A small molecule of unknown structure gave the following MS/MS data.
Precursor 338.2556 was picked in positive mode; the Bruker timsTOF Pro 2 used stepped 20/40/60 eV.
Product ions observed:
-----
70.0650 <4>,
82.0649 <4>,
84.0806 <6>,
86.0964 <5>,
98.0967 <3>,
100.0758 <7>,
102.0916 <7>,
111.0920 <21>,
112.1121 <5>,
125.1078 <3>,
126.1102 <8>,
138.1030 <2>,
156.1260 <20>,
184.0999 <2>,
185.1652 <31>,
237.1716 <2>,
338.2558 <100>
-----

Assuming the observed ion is [M+H]+, M is 338.2556 - 1.0073 = 337.2483 Da.
How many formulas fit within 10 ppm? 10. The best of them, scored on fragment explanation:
C17H31N5O2 +1.6 ppm, 92%
C14H32FN5O3 -1.8 ppm, 67%
C15H36N3O3P -3.3 ppm, 67%
Selected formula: C17H31N5O2 (error +1.6 ppm, RDBE 5).
Taking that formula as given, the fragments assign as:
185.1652 C10H21N2O+, loss of C7H11N3O
112.1121 C7H14N+, loss of C10H18N4O2
111.0920 C6H11N2+, loss of C11H21N3O2
102.0916 C5H12NO+, loss of C12H20N4O
100.0758 C5H10NO+, loss of C12H22N4O
86.0964 C5H12N+, loss of C12H20N4O2
84.0806 C5H10N+, loss of C12H22N4O2
Name: 2-[3-ethyl-4-(2-hydroxypropyl)piperazin-1-yl]-N-(2-propyl-2,3-dihydro-1H-pyrazol-3-ylidene)acetamide; Formula: C17H31N5O2; SMILES: N1(CC(=O)N=c2cc[nH]n2CCC)CCN(CC(C)O)C(CC)C1
